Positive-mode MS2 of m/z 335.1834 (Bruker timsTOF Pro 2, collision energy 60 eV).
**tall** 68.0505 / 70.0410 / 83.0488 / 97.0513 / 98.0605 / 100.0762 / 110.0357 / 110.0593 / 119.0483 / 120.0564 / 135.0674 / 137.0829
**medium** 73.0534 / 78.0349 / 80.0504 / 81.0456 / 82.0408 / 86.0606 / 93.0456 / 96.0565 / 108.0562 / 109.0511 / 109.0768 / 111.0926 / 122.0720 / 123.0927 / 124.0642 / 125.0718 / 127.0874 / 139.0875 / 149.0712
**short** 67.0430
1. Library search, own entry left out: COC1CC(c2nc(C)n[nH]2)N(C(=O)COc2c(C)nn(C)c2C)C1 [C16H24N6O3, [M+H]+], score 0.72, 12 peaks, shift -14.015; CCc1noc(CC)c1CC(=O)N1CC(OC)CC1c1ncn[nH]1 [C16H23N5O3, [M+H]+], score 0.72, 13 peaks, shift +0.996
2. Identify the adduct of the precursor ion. [M+H]+
3. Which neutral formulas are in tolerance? C15H22N6O3 (+2.3 ppm), C15H22F4N4 (-5.8 ppm), C23H23FO (+8.5 ppm); 35 CHNOPSFCl formulas within 10 ppm
4. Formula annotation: C15H22N6O3
5. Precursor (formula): C15H23N6O3+
6. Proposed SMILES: COC1CC(c2ncn[nH]2)N(C(=O)COc2c(C)nn(C)c2C)C1
